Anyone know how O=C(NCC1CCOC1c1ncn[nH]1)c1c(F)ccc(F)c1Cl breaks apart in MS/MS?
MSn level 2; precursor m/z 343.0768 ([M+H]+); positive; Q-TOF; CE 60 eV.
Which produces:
# +++ (30-100%)
174.9765 146.9815 122.0722
# ++ (5-30%)
78.0344 83.0491 82.0403 95.0612 134.0715 96.9845 120.0566 107.0485 124.0880 80.0496 96.0564 112.0120 152.0825
# + (0-5%)
96.0199 92.0501
CCS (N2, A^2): 171.3
